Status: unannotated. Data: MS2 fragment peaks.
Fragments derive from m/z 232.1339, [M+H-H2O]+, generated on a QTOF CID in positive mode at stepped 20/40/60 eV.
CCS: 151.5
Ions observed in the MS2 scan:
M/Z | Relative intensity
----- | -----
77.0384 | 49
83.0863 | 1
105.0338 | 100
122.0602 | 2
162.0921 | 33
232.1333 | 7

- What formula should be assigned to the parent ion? C14H18NO2+
- What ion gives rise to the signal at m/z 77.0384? C6H5+
- What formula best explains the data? C14H19NO3
- double_bond_equivalents: 6
- Contained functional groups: carboxylic acid; amide; benzene ring
- In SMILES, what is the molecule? CC(C)(NC(=O)c1ccccc1)C(C)(C)C(=O)O
